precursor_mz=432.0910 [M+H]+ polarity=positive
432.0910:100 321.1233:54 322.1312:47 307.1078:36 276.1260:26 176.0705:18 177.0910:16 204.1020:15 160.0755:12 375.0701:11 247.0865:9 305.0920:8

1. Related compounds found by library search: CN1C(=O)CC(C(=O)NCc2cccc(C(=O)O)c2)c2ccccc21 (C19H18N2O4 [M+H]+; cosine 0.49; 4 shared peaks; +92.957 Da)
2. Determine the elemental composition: C20H22BrN3O3
3. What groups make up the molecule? methoxy; urea; benzene ring; aryl bromide
4. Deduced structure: N1(C(=O)NC)N=C(c2ccc(Br)cc2)c2cc(OC)c(OC)cc2CC1C
5. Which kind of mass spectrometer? Orbitrap ID-X
6. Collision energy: stepped or merged NCE 20/30/60
